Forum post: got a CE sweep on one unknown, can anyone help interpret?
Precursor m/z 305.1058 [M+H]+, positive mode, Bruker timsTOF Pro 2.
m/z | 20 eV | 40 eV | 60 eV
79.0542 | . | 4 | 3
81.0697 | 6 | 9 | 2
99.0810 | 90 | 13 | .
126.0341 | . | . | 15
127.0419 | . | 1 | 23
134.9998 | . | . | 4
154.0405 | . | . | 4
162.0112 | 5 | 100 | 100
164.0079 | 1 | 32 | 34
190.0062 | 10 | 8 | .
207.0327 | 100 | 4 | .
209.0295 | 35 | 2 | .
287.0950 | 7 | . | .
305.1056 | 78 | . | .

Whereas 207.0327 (C10H8ClN2O+) is the most intense fragment under gentle conditions, 162.0112 (C9H5ClN+) prevails under harsh ones.
Q: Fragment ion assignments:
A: 207.0327 C10H8ClN2O+; 190.0062 C10H5ClNO+; 162.0112 C9H5ClN+; 127.0419 C9H5N+; 126.0341 C9H4N+; 99.0810 C6H11O+
Q: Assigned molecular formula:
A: C16H17ClN2O2
Q: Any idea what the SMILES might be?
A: CC1(CNC(=O)c2ccc3ccc(Cl)cc3n2)CCCO1
